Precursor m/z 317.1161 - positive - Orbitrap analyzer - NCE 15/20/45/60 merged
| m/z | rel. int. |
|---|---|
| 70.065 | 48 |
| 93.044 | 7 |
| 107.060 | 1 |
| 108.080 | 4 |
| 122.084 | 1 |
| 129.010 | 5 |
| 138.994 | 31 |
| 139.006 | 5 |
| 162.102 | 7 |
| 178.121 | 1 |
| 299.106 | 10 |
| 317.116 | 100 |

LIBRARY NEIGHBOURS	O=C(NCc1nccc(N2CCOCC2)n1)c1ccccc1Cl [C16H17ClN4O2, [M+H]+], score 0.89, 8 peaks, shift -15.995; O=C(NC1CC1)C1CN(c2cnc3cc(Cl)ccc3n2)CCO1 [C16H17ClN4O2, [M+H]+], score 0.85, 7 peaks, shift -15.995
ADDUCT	[M+H]+
FORMULA	C16H17ClN4O
NEUTRAL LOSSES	H2O (water) to 299.106
SMILES	Clc1cccc(C(=O)NCc2nccc(N3CCCC3)n2)c1
